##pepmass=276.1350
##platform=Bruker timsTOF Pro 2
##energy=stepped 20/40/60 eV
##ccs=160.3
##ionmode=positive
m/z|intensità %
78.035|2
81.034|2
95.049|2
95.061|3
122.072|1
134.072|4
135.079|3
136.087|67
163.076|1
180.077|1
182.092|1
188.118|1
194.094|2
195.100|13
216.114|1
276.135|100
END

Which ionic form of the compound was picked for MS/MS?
[M+H]+
Possible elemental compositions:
C6H19ClFN7O2 (+1.6 ppm), C14H17N3O3 (+2.7 ppm), C12H22NO4P (-3.3 ppm); 17 CHNOPSFCl formulas within 10 ppm
Molecular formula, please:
C14H17N3O3
What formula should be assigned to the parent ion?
C14H18N3O3+
RDB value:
8
Structure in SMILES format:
C(Cc1ccco1)c1nnc2n1CC(C(=O)OC)CC2
